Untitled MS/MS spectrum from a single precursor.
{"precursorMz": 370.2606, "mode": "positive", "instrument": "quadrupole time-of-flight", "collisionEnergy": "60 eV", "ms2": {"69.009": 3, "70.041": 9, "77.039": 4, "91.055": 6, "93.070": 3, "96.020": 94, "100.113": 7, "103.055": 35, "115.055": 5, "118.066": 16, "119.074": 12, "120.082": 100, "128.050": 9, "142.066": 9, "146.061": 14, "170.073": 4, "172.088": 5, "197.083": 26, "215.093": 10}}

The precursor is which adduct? [M+H]+
Calculate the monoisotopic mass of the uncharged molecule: 369.2529
What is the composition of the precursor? C21H32N5O+
Propose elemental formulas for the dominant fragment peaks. 215.093 C11H11N4O+, 197.083 C11H9N4+, 146.061 C9H8NO+, 120.082 C8H10N+, 119.074 C8H9N+, 118.066 C8H8N+, 103.055 C8H7+, 96.020 C3H2N3O+
What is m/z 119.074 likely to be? C8H9N+
Anyone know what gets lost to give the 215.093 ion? C10H21N
Determine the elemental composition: C21H31N5O
How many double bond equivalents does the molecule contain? 9
Q: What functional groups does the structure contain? amide, tertiary amine, benzene ring, piperidine
Annotation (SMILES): CC1CCN(C(CNC(=O)c2ncn(C(C)(C)C)n2)c2ccccc2)CC1
